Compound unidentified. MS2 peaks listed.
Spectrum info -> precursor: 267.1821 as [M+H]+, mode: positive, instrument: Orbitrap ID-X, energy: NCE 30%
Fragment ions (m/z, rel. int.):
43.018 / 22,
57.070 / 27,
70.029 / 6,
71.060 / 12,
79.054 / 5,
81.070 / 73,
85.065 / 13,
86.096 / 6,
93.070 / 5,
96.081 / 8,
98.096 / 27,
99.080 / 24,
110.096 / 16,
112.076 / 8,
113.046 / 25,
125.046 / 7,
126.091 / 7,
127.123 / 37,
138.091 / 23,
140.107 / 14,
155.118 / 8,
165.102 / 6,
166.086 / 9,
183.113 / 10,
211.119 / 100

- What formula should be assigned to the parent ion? C13H23N4O2+
- Which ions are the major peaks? 211.119 C9H15N4O2+, 113.046 C3H5N4O+, 98.096 C6H12N+, 81.070 C6H9+, 57.070 C4H9+
- Formula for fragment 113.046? C3H5N4O+
- Notable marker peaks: 57.070 = butyl cation
- Anyone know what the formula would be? C13H22N4O2
- Please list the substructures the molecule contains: amide
- Molecular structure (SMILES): CC(C)(C)n1cc(C(=O)NCC2CCCCO2)nn1
